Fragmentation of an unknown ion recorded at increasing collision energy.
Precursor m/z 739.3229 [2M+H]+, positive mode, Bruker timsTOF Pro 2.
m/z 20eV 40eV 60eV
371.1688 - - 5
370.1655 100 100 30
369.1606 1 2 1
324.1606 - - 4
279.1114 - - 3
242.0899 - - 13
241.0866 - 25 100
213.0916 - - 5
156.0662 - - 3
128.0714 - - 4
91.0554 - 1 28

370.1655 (C21H24NO5+) dominates at low energy and 241.0866 (C15H13O3+) at high energy.
Fragmentation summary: 370.1655 C21H24NO5+, 241.0866 C15H13O3+, 91.0554 C7H7+. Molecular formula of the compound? C21H23NO5. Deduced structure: COc1cc(C(=O)N2CCC(C)(C(=O)O)C2)ccc1OCc1ccccc1.
